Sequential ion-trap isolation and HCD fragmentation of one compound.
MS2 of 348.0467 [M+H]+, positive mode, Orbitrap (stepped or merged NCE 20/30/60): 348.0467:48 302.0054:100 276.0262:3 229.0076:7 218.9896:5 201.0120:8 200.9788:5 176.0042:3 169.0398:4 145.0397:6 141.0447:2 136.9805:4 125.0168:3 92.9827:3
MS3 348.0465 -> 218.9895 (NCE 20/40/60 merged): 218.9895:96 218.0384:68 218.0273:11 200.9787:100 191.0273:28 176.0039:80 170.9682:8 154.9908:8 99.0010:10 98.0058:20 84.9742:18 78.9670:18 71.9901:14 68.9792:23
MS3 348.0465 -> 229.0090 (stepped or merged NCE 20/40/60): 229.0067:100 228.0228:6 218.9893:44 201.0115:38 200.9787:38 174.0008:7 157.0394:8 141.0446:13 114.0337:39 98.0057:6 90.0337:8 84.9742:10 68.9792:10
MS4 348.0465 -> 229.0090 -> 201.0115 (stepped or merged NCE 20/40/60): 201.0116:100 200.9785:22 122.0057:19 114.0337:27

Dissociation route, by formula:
C15H14N3O3S2+ -(C7H5NO)-> C8H9N2O2S2+
Formula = C15H13N3O3S2
Name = ethyl 4-(1,3-benzoxazol-2-ylsulfanyl)-2-(methylsulfanyl)-5-pyrimidinecarboxylate
Smiles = CCOC(=O)c1cnc(SC)nc1Sc1nc2ccccc2o1
